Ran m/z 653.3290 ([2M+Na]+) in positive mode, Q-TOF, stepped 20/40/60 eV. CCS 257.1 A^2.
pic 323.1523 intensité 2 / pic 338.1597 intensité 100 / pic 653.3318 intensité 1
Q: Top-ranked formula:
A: C16H21N5O2
Q: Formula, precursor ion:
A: C32H42N10NaO4+
